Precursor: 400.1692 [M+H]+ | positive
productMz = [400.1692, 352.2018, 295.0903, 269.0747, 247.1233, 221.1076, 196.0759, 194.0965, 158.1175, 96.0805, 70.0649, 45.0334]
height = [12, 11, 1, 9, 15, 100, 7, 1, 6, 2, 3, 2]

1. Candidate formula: C21H25N3O3S
2. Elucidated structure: [O-][S+]1c2ccccc2N=C(N2CCN(CCOCCO)CC2)c2ccccc21
3. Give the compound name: Quetiapine Sulfoxide
4. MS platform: Orbitrap ID-X
5. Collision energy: merged NCE 20/30/60
